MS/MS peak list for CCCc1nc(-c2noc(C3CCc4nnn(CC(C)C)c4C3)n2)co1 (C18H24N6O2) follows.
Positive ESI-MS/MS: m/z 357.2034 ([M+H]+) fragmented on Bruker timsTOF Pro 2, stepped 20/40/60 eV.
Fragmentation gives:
* 67.054 -> I=5
* 77.039 -> I=5
* 83.024 -> I=11
* 94.065 -> I=22
* 122.067 -> I=11
* 123.043 -> I=3
* 137.071 -> I=5
* 150.067 -> I=8
* 150.128 -> I=12
* 152.082 -> I=53
* 206.130 -> I=6
* 357.204 -> I=100
Collision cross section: 187.4
